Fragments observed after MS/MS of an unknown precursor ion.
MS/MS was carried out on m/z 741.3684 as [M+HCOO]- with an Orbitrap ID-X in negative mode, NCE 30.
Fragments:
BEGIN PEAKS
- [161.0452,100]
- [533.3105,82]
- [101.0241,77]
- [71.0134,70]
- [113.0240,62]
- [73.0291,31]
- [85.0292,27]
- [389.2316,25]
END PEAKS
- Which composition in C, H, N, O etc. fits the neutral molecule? C36H56O13
- Canonical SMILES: CC1OC(OC2CCC3(C)C4CCC5(C)C(C6=CC(=O)OC6)CCC5(O)C4CCC3(O)C2)CC(OC)C1OC1OC(CO)C(O)C(O)C1O
- Annotated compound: Periplocin
- Most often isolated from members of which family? Apocynaceae
